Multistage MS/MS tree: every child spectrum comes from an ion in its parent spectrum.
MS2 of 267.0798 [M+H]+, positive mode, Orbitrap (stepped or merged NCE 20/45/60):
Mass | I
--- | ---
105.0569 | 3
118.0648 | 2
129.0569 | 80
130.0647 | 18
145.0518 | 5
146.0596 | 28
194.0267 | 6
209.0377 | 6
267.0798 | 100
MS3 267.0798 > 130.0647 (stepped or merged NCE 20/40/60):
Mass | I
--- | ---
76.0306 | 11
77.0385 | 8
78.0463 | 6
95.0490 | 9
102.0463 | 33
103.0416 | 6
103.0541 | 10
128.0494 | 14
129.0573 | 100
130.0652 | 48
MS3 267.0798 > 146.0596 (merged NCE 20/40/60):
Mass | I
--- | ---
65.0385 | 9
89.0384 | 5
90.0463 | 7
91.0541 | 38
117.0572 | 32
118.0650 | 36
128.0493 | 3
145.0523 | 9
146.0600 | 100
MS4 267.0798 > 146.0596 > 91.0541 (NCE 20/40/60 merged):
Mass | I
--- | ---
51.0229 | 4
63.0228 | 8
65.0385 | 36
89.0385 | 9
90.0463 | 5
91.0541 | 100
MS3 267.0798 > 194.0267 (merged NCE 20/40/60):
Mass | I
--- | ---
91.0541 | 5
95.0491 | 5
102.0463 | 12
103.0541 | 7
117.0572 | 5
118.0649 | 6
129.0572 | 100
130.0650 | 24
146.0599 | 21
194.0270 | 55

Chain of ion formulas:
C12H15N2O3S+ -(C3H7NO3S)-> C9H8N+
C12H15N2O3S+ -(C3H7NO)-> C9H8NO2S+
1. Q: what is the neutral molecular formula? C12H14N2O3S
2. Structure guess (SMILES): C(COC)NS(=O)(=O)c1cccc2cnccc12
3. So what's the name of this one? N-(2-methoxyethyl)isoquinoline-5-sulfonamide
